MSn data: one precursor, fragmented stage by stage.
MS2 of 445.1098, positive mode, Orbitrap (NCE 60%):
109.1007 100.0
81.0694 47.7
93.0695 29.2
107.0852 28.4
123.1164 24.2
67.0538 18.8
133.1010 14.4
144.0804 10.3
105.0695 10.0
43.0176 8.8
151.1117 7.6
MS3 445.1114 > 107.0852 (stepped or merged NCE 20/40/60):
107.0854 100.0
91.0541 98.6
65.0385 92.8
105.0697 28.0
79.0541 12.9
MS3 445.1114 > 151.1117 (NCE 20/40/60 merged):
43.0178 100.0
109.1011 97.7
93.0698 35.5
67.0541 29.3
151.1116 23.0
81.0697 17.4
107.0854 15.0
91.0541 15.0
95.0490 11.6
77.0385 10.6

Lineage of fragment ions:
C20H27Cl2N2O3S+ -(C12H16Cl2N2O3S)-> C8H11+
C20H27Cl2N2O3S+ -(C10H12Cl2N2O2S)-> C10H15O+
Question: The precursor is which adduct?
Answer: [M+H]+
Question: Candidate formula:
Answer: C20H26Cl2N2O3S
Question: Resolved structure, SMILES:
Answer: CC1(C)C2CCC1(CS(=O)(=O)N1CCN(c3cc(Cl)ccc3Cl)CC1)C(=O)C2
